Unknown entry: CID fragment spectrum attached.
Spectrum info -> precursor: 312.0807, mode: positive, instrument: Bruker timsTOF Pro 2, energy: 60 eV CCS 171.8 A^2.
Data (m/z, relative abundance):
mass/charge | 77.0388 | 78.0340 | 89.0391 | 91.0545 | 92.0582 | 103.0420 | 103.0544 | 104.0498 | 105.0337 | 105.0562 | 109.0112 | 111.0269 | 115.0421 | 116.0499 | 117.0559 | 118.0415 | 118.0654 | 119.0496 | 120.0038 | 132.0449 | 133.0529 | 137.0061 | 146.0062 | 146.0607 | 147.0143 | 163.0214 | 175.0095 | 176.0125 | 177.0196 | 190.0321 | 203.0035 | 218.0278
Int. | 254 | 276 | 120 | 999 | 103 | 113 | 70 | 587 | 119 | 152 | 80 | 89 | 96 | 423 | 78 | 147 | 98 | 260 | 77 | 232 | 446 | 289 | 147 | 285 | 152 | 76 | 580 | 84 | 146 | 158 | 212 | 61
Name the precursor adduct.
[M+H]+
Which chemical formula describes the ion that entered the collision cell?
C16H14N3O2S+
Proposed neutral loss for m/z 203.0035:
C6H9N2
Hallmark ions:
77.0388 = phenyl
Determine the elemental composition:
C16H13N3O2S
Any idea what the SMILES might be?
c1sc(-c2ccccc2OC)nc1C(=O)Nc1ccccn1
